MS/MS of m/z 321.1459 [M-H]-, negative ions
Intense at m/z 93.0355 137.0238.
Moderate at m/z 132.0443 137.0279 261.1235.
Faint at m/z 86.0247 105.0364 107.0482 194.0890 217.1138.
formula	C16H22N2O5
fragments	261.1235 C14H17N2O3-; 132.0443 C8H6NO-; 93.0355 C6H5O-
neutral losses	C2H4O2 (acetic acid) to 261.1235
name	2-({[4-(2-methoxybenzoyl)morpholin-2-yl]methyl}(methyl)amino)acetic acid
smiles	COc1ccccc1C(=O)N1CCOC(CN(C)CC(=O)O)C1
instrument	Bruker timsTOF Pro 2
collision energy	40 eV
ccs	174.8
